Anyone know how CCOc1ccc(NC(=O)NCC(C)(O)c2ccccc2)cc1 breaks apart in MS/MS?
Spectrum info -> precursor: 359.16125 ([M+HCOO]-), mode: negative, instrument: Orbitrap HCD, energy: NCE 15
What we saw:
41.99807 4 CNO-
44.99766 35
176.07069 100
313.15476 97 C18H21N2O3-
359.16034 2
